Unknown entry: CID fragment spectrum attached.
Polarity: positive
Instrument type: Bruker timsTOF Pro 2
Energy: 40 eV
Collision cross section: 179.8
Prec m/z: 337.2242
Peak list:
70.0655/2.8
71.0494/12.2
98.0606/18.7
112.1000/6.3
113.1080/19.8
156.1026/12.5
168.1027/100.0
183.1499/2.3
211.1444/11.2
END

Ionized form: [M+H]+. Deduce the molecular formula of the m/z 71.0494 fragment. C4H7O+. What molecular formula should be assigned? C17H28N4O3. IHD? 6. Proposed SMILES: CC(C)(C)c1nc(CN2CCCN(C(=O)C3CCCO3)CC2)no1.
